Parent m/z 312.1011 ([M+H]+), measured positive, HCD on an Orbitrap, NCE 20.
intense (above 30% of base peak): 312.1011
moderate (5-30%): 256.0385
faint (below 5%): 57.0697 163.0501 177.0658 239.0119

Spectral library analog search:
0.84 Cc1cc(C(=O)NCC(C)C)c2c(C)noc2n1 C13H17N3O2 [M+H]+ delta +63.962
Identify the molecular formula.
C13H17N3O4S
Can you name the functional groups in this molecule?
sulfonamide; furan
Resolved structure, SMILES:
CC(C)CNS(=O)(=O)c1ccc(-c2nnc(C3CC3)o2)o1
Known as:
5-(5-CYCLOPROPYL-1,3,4-OXADIAZOL-2-YL)-N-(2-METHYLPROPYL)FURAN-2-SULFONAMIDE
